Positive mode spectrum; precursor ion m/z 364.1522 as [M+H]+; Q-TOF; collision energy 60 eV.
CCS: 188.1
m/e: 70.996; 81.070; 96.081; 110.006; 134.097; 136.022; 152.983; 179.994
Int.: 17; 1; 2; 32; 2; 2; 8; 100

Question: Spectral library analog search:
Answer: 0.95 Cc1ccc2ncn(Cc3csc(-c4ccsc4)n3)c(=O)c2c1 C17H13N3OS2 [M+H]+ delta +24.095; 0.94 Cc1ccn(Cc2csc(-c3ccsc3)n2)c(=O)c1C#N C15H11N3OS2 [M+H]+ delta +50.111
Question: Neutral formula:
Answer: C18H25N3OS2
Question: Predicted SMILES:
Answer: CCCNC(=O)C1(NCc2csc(-c3ccsc3)n2)CCCCC1
